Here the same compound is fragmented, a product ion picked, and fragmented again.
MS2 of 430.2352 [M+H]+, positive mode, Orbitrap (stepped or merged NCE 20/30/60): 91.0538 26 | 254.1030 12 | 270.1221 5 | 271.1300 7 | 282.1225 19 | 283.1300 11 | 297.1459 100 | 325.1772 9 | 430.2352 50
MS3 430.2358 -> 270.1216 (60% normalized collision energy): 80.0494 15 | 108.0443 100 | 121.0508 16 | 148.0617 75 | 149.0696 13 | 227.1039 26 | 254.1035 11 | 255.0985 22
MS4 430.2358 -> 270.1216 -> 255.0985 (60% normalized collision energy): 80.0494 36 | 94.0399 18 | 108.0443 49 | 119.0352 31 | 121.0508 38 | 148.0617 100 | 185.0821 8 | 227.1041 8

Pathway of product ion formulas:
C24H28N7O+ -(C11H14N)-> C13H14N6O+ -(CH3)-> C12H11N6O+
{"formula": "C24H27N7O", "smiles": "c12nc(N3CCN(Cc4ccccc4)CC3)nc(Nc3ccc(OC)cc3)c1cnn2C"}
